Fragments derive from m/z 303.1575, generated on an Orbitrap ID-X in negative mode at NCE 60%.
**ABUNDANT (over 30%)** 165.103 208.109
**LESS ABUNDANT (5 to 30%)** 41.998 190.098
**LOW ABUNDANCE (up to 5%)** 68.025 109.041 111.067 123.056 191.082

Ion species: [M-H]-
Which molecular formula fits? C14H20N6O2
Major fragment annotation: 208.109 C10H14N3O2-, 190.098 C10H12N3O-, 165.103 C9H13N2O-, 111.067 C4H7N4-, 68.025 C2H2N3-, 41.998 CNO-
Proposed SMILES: N(C(=O)c1c(C)nc(C(C)(C)C)[nH]c1=O)C(C)c1ncn[nH]1
